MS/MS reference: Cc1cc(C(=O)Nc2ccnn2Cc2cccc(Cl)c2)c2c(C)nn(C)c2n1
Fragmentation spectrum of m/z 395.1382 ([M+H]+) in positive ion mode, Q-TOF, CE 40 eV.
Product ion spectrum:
89.0390 3
125.0158 100
146.0719 5
160.0874 22
161.0952 61
188.0825 10
201.1142 5
214.1136 3
226.1092 4
241.1190 5
269.1145 11
270.1216 11
367.1440 6
377.1286 4
395.1382 15
CCS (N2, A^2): 198.6
